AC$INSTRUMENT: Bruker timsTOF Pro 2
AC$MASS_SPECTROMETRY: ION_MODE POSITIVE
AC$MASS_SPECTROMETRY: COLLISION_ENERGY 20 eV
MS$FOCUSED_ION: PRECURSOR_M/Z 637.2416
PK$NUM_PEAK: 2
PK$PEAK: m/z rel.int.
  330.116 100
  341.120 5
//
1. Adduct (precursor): [2M+Na]+
2. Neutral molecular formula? C11H16F3N5O2
3. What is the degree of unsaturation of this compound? 5
